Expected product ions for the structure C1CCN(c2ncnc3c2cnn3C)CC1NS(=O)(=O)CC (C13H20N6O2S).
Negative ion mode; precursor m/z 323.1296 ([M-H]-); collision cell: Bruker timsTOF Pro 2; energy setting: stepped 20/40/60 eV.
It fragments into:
-----
78.9740 6 (HNO2S-)
79.9818 15 (H2NO2S-)
108.0129 32 (C2H6NO2S-)
148.0631 12 (C6H6N5-)
162.0780 3 (C7H8N5-)
214.1089 5 (C11H12N5-)
231.1365 21 (C11H15N6-)
323.1299 100 (C13H19N6O2S-)
-----
